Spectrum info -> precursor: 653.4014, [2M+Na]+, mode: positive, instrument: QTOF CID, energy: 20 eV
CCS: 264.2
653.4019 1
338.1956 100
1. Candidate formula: C17H25N5O
2. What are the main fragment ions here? 338.1956 C17H25N5NaO+
